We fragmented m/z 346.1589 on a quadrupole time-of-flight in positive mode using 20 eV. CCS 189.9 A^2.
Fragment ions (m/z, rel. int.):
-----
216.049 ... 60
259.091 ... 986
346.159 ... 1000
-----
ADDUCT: [M+H]+
NEUTRAL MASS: 345.1511
CANDIDATE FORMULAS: C18H23N3O2S (+1.5 ppm), C15H21F6NO (-3.2 ppm), C10H28ClN7S2 (-5.8 ppm); 58 CHNOPSFCl formulas within 10 ppm
FORMULA: C18H23N3O2S
PRECURSOR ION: C18H24N3O2S+
FRAGMENTS: 259.091 C14H15N2OS+; 216.049 C12H10NOS+
SMILES: C1COCCN1CCNC(=O)c1sc(Cc2ccccc2)nc1C
